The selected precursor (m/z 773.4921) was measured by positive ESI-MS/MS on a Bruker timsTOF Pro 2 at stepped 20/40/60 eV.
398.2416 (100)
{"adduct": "[2M+Na]+", "formula": "C21H33N3O3", "fragments": "398.2416 C21H33N3NaO3+", "rdbe": "7"}
